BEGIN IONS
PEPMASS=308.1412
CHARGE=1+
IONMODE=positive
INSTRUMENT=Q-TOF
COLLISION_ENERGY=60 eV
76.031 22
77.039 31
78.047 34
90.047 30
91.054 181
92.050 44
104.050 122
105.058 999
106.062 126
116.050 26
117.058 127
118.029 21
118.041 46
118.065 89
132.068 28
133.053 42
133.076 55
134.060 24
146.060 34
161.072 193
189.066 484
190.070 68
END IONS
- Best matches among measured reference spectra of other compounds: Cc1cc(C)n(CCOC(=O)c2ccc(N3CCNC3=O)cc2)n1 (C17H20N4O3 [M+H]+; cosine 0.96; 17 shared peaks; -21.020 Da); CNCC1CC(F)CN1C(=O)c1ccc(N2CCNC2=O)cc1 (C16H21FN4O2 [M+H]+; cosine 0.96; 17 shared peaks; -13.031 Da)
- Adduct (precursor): [M+H]+
- Which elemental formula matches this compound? C15H18FN3O3
- Key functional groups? amide; alcohol; urea; benzene ring; pyrrolidine
- Name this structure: 1-{4-[(2S,4S)-4-fluoro-2-(hydroxymethyl)pyrrolidine-1-carbonyl]phenyl}imidazolidin-2-one
- Assigned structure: O=C1NCCN1c1ccc(C(=O)N2CC(F)CC2CO)cc1
